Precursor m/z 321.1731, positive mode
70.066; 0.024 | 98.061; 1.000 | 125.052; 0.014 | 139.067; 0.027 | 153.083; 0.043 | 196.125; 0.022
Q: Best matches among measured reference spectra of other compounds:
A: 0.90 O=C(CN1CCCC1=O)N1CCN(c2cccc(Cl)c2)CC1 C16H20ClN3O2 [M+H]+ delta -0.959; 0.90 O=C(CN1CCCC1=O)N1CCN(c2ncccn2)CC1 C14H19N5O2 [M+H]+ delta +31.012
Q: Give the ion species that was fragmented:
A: [M+H]+
Q: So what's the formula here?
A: C16H21FN4O2
Q: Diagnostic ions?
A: 70.066 = pyrrolinium (proline/pyrrolidine immonium)
Q: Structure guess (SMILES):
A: CN1C(=O)CCC1C(=O)N1CCCN(c2ncccc2F)CC1
Q: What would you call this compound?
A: 5-[4-(3-fluoropyridin-2-yl)-1,4-diazepane-1-carbonyl]-1-methylpyrrolidin-2-one
Q: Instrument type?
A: Bruker timsTOF Pro 2
Q: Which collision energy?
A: 40 eV
Q: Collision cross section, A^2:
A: 167.0
